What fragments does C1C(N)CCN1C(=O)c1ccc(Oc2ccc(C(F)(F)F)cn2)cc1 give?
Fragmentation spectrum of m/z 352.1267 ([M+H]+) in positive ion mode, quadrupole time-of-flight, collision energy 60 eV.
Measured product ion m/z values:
141.058	230
146.022	231	C6H3F3N+
169.053	76
190.047	147
210.053	86	C11H7F3N+
218.042	214	C12H6F2NO+
238.048	999	C12H7F3NO+
266.043	58	C13H7F3NO2+
